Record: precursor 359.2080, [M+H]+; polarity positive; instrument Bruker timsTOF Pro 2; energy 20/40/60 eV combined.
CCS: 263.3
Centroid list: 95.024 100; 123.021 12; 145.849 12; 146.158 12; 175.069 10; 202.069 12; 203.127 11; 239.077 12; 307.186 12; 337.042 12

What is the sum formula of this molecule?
C19H26N4O3
Structure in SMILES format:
COC1CC(COc2cccnc2)N(C(=O)c2cnn(CC(C)C)c2)C1
